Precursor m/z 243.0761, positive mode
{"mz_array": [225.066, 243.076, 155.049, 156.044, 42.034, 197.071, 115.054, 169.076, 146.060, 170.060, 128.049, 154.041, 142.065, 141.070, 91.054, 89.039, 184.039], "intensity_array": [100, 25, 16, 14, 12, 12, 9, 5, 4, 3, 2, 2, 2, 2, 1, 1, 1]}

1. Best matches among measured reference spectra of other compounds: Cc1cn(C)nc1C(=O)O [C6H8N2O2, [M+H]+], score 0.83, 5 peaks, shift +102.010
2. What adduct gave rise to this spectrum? [M+H]+
3. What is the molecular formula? C13H10N2O3
4. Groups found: carboxylic acid; benzene ring; furan; pyrazole
5. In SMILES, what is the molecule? O=C(O)c1cn(C)nc1-c1coc2ccccc12
6. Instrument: Orbitrap ID-X
7. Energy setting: NCE 20/30/60 merged
